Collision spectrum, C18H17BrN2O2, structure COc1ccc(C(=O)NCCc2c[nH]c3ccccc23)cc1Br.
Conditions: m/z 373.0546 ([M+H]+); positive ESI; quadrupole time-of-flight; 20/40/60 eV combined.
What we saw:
strong (>30%): 144.081 [C10H10N+] 212.955 [C8H6BrO2+]
medium (5-30%): 78.046 [C6H6+] 154.949 [C6H4Br+]
CCS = 177.4
